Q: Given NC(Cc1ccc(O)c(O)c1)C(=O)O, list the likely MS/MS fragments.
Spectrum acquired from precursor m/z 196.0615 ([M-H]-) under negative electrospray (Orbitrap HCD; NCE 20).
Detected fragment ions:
72.0085 13
74.0241 6
109.0288 13
122.0365 18
135.0443 80
152.0708 9
179.0340 52
196.0604 100
